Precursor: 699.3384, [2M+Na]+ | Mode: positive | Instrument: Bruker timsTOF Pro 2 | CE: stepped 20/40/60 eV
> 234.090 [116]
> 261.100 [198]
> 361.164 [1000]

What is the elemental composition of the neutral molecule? C19H22N4O2. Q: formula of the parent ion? C38H44N8NaO4+. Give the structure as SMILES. CN(C)Cc1nc(C(C)(C)NC(=O)c2ccc3ccccc3c2)no1. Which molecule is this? N-(2-{5-[(dimethylamino)methyl]-1,2,4-oxadiazol-3-yl}propan-2-yl)naphthalene-2-carboxamide.
